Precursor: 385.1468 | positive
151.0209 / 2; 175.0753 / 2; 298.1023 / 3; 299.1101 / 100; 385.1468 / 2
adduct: [M+H]+
candidate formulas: C22H24O4S (0.0 ppm), C10H16F4N10O2 (+0.4 ppm), C15H24N6O2S2 (-1.8 ppm); 62 CHNOPSFCl formulas within 5 ppm
formula: C22H24O4S
class: Linear 1,3-diarylpropanoids / Chalcones and dihydrochalcones
name: Elafibranor
smiles: CSc1ccc(C(=O)C=Cc2cc(C)c(OC(C)(C)C(=O)O)c(C)c2)cc1
instrument: Orbitrap ID-X
collision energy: 20% (normalized)
